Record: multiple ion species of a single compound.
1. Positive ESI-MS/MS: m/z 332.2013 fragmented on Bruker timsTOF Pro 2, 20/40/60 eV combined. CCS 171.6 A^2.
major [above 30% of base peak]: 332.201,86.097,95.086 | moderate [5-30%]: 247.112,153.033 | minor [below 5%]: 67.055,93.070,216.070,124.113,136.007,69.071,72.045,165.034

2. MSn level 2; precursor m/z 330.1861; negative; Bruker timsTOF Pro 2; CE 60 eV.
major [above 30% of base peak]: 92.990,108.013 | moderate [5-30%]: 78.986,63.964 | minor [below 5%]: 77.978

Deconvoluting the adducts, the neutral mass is 331.1940 from 332.2013 as [M+H]+, 331.1934 from 330.1861 as [M-H]-.
formula	C15H29N3O3S
fragments	from the [M-H]- precursor, 108.013 C2H6NO2S-; 92.990 CH3NO2S-; 78.986 CH3O2S-; 63.964 O2S-
smiles	CNS(=O)(=O)CC(=O)NCC1(N2CCCCC2)CCCCC1
